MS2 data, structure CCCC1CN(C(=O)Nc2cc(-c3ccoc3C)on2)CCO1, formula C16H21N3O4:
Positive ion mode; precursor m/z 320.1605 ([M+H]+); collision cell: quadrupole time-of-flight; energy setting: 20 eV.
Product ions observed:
strong (>30%): 320.1614 [C16H22N3O4+] 191.0458 [C9H7N2O3+] 156.1025 [C8H14NO2+] 130.1231 [C7H16NO+]
medium (5-30%): 234.0876 [C11H12N3O3+] 109.0286 [C6H5O2+]
weak (<5%): 276.1719 [C15H22N3O2+] 210.1239 [C10H16N3O2+] 165.0664 [C8H9N2O2+] 148.0402 [C8H6NO2+] 124.0512 [C5H6N3O+] 100.0397 [C4H6NO2+] 88.0395 [C3H6NO2+] 74.0604 [C3H8NO+] 72.0445 [C3H6NO+] 70.0291 [C3H4NO+]
CCS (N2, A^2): 182.2
